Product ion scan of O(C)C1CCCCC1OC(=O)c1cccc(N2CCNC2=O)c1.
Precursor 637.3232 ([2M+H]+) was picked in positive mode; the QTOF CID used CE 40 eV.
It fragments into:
30-100%: 113.098 189.066 207.077. 5-30%: 319.166. 0-5%: 79.056 81.071.
CCS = 247.3
